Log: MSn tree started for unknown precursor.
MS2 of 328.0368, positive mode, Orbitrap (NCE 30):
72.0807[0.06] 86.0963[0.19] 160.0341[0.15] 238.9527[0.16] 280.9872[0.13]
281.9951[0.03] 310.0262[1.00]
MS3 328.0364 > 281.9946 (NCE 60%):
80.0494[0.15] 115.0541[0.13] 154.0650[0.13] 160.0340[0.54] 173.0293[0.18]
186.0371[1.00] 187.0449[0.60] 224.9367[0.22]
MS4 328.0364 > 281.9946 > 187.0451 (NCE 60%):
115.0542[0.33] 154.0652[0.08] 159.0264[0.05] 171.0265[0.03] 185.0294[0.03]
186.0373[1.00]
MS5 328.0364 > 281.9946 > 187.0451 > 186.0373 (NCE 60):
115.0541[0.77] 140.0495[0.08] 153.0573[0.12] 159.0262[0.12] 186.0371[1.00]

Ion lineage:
C14H19BrNOS+ -(C2H6O)-> C12H13BrNS+
- Ion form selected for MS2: [M+H]+
- Which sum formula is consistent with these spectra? C14H18BrNOS
- Please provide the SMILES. CCN(CC)CC(O)c1cc2cc(Br)ccc2s1
- Library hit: 1-(5-bromo-1-benzothien-2-yl)-2-(diethylamino)ethanol
